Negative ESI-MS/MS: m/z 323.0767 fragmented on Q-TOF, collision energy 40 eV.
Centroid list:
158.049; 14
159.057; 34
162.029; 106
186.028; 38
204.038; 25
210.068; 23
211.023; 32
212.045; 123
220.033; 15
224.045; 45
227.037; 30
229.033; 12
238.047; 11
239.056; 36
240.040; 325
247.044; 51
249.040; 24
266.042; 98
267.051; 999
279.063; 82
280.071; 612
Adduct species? [M-H]-. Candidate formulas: C13H18F2O5S (-1.0 ppm), C14H11F3N4O2 (+1.7 ppm), C6H19Cl2FN8S (+7.8 ppm), C9H18ClN6O3P (-8.3 ppm), C11H21ClF3O3P (-9.0 ppm); 78 CHNOPSFCl formulas within 10 ppm. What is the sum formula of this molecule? C14H11F3N4O2. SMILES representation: CC1Oc2ccc(Nc3nccc(C(F)(F)F)n3)cc2NC1=O.
